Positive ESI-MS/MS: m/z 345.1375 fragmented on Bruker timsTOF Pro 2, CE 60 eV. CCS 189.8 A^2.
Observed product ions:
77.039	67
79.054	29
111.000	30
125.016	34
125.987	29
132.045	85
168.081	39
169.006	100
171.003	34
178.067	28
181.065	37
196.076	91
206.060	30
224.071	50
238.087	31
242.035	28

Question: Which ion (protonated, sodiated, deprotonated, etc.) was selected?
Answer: [M+H]+
Question: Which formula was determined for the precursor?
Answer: C19H22ClN2O2+
Question: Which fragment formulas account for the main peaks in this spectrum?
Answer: 196.076 C13H10NO+, 169.006 C8H6ClO2+, 132.045 C8H6NO+
Question: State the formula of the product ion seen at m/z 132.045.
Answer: C8H6NO+
Question: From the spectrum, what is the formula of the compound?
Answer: C19H21ClN2O2
Question: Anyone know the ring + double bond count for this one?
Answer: 10
Question: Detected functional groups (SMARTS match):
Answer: amide, methoxy, tertiary amine, benzene ring, pyrrolidine, aryl chloride
Question: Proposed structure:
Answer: COc1ccc(Cl)cc1C(=O)Nc1cccc(CN2CCCC2)c1
